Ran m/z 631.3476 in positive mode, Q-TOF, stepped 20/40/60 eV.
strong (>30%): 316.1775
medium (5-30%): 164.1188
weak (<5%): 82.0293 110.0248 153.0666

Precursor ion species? [2M+H]+
Formula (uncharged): C16H21N5O2
What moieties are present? amide
Which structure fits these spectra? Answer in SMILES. Cc1cc(C(=O)N2CCn3c(C4CCCC4)nnc3C2C)on1
